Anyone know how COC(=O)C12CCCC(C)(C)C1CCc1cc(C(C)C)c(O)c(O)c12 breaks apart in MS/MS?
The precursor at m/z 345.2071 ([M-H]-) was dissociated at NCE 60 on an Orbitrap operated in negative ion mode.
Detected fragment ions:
203.1075  5 "C13H15O2-", 215.1073  10 "C14H15O2-", 217.1228  2 "C14H17O2-", 229.1227  5 "C15H17O2-", 257.1536  5 "C17H21O2-"
271.1693  39 "C18H23O2-", 285.1848  25 "C19H25O2-", 286.1925  100 "C19H26O2-"
